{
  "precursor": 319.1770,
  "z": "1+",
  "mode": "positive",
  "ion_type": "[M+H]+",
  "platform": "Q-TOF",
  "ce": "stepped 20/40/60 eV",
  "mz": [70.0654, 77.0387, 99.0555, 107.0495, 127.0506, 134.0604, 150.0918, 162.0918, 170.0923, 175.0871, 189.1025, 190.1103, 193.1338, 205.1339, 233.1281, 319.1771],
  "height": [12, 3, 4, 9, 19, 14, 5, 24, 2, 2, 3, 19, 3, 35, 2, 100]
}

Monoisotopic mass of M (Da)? 318.1692. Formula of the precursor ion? C16H23N4O3+. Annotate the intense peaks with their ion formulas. 205.1339 C12H17N2O+; 162.0918 C10H12NO+; 127.0506 C5H7N2O2+. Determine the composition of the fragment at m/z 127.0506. C5H7N2O2+. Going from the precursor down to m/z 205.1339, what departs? C4H6N2O2. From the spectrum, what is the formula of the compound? C16H22N4O3. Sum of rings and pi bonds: 8. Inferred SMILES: COc1cccc(N2CCN(CC(=O)N3CCNC3=O)CC2)c1. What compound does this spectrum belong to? 1-{2-[4-(3-methoxyphenyl)piperazin-1-yl]acetyl}imidazolidin-2-one.
